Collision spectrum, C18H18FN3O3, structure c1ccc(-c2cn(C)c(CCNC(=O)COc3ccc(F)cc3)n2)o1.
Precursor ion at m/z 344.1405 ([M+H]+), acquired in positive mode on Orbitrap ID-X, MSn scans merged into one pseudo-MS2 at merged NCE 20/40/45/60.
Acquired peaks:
53.0385 14
79.0415 5 C5H5N+
92.0494 4 C6H6N+
94.0650 26 C6H8N+
104.0494 3 C7H6N+
145.0759 7 C9H9N2+
146.0837 9 C9H10N2+
147.0915 17 C9H11N2+
160.0630 4 C9H8N2O+
162.0788 4 C9H10N2O+
173.0711 4 C10H9N2O+
174.0789 34 C10H10N2O+
175.0866 80 C10H11N2O+
188.0580 17 C10H8N2O2+
190.0976 4 C10H12N3O+
344.1401 100 C18H19FN3O3+
